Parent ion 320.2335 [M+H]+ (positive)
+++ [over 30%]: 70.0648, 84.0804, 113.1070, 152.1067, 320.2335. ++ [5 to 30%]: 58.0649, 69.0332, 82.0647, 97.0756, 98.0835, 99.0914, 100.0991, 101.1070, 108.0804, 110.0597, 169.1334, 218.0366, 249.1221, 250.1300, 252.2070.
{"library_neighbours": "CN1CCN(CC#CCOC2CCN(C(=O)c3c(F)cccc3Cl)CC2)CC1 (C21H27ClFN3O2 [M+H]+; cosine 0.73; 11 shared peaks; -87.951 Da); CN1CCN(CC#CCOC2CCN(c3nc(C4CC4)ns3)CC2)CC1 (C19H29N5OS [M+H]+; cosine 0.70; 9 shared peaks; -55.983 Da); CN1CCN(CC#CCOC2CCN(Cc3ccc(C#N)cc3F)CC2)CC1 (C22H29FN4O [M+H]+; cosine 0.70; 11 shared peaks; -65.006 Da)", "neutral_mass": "319.2260", "formula": "C18H29N3O2", "diagnostic_ions": "84.0804 = tetrahydropyridinium (piperidine type)", "smiles": "CN1CCN(CC#CCOC2CCN(C(=O)C3CC3)CC2)CC1", "instrument": "Orbitrap ID-X", "collision_energy": "45% (normalized)"}
